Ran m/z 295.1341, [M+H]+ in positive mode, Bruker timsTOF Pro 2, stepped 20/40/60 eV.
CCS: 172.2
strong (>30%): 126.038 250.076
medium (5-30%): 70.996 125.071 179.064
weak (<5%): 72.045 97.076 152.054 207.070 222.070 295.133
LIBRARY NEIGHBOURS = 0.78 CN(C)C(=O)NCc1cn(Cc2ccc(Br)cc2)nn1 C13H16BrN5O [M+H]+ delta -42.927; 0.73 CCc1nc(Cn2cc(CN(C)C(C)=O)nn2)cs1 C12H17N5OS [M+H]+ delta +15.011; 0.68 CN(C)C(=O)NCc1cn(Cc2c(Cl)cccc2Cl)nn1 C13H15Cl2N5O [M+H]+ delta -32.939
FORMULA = C12H18N6OS
FRAGMENTS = 250.076 C10H12N5OS+; 126.038 C6H8NS+
NEUTRAL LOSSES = C2H7N (dimethylamine or ethylamine) to 250.076
SMILES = CCc1nc(Cn2cc(CNC(=O)N(C)C)nn2)cs1
